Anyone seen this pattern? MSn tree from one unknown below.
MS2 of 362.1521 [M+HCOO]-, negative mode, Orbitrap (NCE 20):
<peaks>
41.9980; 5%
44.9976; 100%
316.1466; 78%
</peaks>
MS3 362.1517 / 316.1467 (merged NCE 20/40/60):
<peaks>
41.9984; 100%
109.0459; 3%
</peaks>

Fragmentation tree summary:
C18H21FN3O4-, minus CH2O2 gives C17H19FN3O2-
formula	C17H20FN3O2
smiles	c1(F)ccc(CC(=O)NC2(c3nc(C)no3)CCCCC2)cc1
